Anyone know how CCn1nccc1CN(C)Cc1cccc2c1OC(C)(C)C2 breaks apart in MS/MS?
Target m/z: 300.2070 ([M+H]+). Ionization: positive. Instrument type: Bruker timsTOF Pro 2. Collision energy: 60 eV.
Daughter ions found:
peak 77.0392 5 C6H5+, peak 81.0455 6 C4H5N2+, peak 91.0549 100 C7H7+, peak 105.0705 21 C8H9+, peak 117.0703 4 C9H9+, peak 119.0496 51 C8H7O+, peak 128.0624 7 C10H8+, peak 161.0967 8 C11H13O+
Collision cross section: 171.2
